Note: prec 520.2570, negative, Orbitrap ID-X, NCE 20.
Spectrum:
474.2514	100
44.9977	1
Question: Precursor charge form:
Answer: [M+HCOO]-
Question: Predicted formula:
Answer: C27H33N5O3
Question: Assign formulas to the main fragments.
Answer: 474.2514 C27H32N5O3-
Question: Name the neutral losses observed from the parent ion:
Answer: CH2O2 (formic acid from the adduct) to 474.2514
Question: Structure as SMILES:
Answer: O=C(CN1CCCCCC1)Nc1cccc(NC(=O)C2CCN(c3nc4ccccc4o3)CC2)c1
